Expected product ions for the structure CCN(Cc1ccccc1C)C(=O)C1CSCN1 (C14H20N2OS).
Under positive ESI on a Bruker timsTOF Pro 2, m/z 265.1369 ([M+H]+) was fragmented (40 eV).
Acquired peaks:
# above 30% of base peak
105.070
# 5-30%
77.039; 79.055; 88.022; 103.055
CCS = 162.5
